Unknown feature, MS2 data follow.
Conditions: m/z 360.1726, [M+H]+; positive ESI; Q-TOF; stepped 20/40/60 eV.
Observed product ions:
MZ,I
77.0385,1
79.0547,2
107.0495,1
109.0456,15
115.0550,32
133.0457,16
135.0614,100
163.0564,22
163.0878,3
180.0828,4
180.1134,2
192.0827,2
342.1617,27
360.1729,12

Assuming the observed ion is [M+H]+, M is 360.1726 - 1.0073 = 359.1653 Da.
65 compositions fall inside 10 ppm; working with C19H22FN3O3 (+2.2 ppm; RDBE 10).
Sub-formulas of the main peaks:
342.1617 C19H21FN3O2+, loss of water (H2O)
180.0828 C10H11FNO+, loss of C9H12N2O2
163.0564 C10H8FO+, loss of C9H15N3O2
135.0614 C9H8F+, loss of C10H15N3O3
133.0457 C9H6F+, loss of C10H17N3O3
109.0456 C7H6F+, loss of C12H17N3O3; fluorobenzyl
Fragment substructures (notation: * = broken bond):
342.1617 *C1CC(c2nc(C)no2)CC1CNC(=O)C1(c2ccccc2F)CC1
180.0828 *NC(=O)C1(c2ccccc2F)CC1
163.0564 *C(=O)C1(c2ccccc2F)CC1
135.0614 *C1(c2ccccc2F)CC1
All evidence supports C19H22FN3O3 with the connectivity Cc1noc(C2CC(O)C(CNC(=O)C3(c4ccccc4F)CC3)C2)n1.
